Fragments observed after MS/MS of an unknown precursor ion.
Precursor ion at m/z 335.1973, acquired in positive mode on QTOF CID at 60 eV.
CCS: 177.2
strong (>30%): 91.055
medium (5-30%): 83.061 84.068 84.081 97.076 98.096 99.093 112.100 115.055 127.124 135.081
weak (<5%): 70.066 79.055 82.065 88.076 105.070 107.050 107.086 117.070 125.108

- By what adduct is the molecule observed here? [M+NH4]+
- What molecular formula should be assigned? C18H23NO4
- What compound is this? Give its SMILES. Cc1cccc(C2CCCN2C(=O)C2=CC(O)C(O)C(O)C2)c1
